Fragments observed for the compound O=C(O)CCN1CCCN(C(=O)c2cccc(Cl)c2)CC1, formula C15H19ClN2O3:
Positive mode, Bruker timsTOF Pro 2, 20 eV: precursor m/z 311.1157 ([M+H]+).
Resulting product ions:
138.996 8
196.053 31
208.053 14
251.095 65
268.075 8
311.116 100
Collision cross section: 171.4
